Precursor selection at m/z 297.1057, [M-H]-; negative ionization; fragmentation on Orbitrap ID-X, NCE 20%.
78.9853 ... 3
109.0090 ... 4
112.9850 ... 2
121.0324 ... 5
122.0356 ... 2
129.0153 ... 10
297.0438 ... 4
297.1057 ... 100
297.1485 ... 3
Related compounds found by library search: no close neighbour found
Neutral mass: 298.1129
Formula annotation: C14H16F2N2O3
Double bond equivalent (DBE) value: 7
